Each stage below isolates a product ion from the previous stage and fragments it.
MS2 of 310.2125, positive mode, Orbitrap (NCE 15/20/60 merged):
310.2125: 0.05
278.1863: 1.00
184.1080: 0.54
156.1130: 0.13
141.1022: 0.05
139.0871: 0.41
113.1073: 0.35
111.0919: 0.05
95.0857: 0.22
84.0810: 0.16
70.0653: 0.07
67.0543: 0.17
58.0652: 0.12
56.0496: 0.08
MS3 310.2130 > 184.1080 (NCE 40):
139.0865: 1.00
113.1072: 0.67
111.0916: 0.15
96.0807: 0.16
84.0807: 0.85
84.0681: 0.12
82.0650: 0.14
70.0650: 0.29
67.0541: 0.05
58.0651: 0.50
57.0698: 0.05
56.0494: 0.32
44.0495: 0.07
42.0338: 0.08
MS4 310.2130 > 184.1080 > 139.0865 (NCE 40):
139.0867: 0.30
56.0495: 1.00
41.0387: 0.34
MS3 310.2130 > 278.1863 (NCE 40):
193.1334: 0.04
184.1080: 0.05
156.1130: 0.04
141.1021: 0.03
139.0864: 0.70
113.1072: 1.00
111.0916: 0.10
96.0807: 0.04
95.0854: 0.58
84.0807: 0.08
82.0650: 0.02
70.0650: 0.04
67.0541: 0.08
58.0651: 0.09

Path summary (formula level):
C16H28N3O3+ -(C8H14O)-> C8H14N3O2+ -(CH3NO)-> C7H11N2O+
C16H28N3O3+ -(CH4O)-> C15H24N3O2+
Adduct: [M+H]+
Formula: C16H27N3O3
Smiles: N(CC1(OC)CCCCC1)C(=O)N1CCN(C2CC2)C(=O)C1
